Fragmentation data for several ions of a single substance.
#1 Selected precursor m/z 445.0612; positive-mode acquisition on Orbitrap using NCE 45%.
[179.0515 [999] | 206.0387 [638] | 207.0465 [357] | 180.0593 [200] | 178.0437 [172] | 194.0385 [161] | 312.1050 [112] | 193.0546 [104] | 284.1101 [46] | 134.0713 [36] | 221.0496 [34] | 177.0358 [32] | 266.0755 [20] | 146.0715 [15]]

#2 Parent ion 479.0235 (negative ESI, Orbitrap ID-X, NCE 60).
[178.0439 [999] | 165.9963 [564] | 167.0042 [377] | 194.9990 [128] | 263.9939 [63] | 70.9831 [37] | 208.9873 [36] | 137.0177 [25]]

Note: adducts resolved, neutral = 444.0539 from 445.0612 as [M+H]+, 444.0541 from 479.0235 as [M+Cl]-.
FORMULA: C17H15F3N4O3S2
FRAGMENTS: from the [M+H]+ precursor, 312.1050 C16H16N4OS+; 221.0496 C9H9N4OS+; 206.0387 C9H8N3OS+; 194.0385 C8H8N3OS+; 180.0593 C8H10N3S+
SMILES: Cc1nnc2sc(C(=O)NCc3ccc(S(=O)(=O)C(F)(F)F)cc3)c(N)c2c1C
